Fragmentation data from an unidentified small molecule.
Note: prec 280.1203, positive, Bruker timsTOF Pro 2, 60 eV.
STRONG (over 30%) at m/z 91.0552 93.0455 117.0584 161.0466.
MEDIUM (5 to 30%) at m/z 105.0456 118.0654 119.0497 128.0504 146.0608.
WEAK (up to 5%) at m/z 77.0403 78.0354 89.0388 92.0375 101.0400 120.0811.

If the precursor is [M+H]+, then M = 280.1203 - 1.0073 = 279.1130 Da.
Of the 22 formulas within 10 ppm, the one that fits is C15H13N5O (+3.6 ppm, RDBE 12).
Interpretation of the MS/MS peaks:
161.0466 C7H5N4O+, loss of C8H9N
146.0608 C9H8NO+, loss of C6H6N4
128.0504 C9H6N+, loss of C6H8N4O
118.0654 C8H8N+, loss of C7H6N4O
117.0584 C8H7N+, loss of C7H7N4O
91.0552 C7H7+, loss of C8H7N5O; benzyl/tropylium
77.0403 C6H5+, loss of C9H9N5O; phenyl
Parts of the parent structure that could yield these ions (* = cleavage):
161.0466 *C(=O)Nc1nnc2ccccn12
146.0608 *C(=O)N1Cc2ccccc2C1
118.0654 *N1Cc2ccccc2C1
117.0584 *N1Cc2ccccc2C1
Candidate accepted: O=C(Nc1nnc2ccccn12)N1Cc2ccccc2C1, C15H13N5O.
